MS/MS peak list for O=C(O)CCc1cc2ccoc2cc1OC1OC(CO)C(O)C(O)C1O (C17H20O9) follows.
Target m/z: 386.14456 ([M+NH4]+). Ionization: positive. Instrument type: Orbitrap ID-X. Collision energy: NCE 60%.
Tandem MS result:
strong (>30%): 147.04387 [C9H7O2+]
medium (5-30%): 55.01767 [C3H3O+] 85.02808 [C4H5O2+] 161.05954 [C10H9O2+] 189.05461 [C11H9O3+]
weak (<5%): 69.03324 [C4H5O+] 97.02811 [C5H5O2+] 133.06457 [C9H9O+]
